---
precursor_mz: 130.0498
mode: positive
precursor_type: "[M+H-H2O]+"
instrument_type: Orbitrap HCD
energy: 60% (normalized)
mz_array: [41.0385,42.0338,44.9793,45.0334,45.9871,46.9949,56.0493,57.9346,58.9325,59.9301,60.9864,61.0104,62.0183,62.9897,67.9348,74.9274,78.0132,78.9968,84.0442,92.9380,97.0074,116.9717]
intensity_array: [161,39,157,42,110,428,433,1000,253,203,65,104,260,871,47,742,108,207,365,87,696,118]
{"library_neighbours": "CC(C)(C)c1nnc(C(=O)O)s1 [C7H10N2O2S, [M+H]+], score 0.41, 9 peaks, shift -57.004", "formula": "C5H9NO4", "precursor_ion": "C5H8NO3+", "class": "Amino acids, peptides, and analogues", "smiles": "NC(CCC(=O)O)C(=O)O", "reported_from": "Caenorhabditis elegans, Pisum sativum, Escherichia coli, among others"}
